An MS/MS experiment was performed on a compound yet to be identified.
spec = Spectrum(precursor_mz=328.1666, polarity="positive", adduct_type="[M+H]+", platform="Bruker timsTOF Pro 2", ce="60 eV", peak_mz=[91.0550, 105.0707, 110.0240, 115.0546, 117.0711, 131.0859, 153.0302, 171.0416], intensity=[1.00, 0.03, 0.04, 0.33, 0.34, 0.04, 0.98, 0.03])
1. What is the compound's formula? C18H21N3O3
2. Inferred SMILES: Cn1cc(C(=O)N2CCCC2CCc2ccccc2)c(=O)[nH]c1=O
